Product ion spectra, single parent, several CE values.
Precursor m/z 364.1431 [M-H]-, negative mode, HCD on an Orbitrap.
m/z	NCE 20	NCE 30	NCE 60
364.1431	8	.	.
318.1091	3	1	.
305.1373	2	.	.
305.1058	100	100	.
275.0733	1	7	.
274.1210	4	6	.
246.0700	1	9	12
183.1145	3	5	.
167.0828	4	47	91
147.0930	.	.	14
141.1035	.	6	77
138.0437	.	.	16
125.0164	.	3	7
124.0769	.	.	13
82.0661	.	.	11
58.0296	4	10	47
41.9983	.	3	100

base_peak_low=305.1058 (C16H18ClN2O2-); base_peak_high=41.9983 (CNO-)
fragments: 305.1058 C16H18ClN2O2-, 246.0700 C14H13ClNO-, 167.0828 C8H11N2O2-, 147.0930 C9H11N2-, 141.1035 C7H13N2O-, 124.0769 C7H10NO-, 82.0661 C5H8N-, 58.0296 C2H4NO-
formula: C18H24ClN3O3
smiles: C1CCCC1(NC(=O)CC(NC(C)=O)c1ccc(Cl)cc1)C(=O)NC
name: 1-[3-(4-chlorophenyl)-3-acetamidopropanamido]-N-methylcyclopentane-1-carboxamide
